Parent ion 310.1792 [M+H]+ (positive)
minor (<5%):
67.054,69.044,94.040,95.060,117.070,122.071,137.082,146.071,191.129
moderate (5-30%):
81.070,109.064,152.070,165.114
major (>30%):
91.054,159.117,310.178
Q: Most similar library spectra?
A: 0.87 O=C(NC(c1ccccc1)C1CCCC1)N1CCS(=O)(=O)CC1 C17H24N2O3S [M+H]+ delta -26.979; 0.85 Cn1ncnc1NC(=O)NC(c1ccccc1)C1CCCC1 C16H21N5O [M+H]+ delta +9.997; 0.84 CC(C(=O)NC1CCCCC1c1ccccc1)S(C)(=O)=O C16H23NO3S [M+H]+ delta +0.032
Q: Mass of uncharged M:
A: 309.1729
Q: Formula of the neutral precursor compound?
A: C20H23NO2
Q: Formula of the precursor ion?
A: C20H24NO2+
Q: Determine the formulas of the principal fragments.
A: 165.114 C10H15NO+, 159.117 C12H15+, 91.054 C7H7+
Q: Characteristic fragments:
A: 91.054 = benzyl/tropylium
Q: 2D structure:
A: COc1cccc(C(=O)NC(c2ccccc2)C2CCCC2)c1
Q: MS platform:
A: Orbitrap ID-X
Q: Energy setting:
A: stepped or merged NCE 20/30/45/60
